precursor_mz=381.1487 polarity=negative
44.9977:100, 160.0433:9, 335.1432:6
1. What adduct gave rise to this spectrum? [M+HCOO]-
2. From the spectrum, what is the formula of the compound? C17H24N2O3S
3. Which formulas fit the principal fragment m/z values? 335.1432 C17H23N2O3S-, 160.0433 C6H10NO2S-
4. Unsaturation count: 7
5. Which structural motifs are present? sulfone; urea; benzene ring; pyrrolidine
6. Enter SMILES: CC(C)c1ccccc1CNC(=O)N1CC2CCS(=O)(=O)C2C1
7. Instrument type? Orbitrap ID-X
8. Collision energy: NCE 20
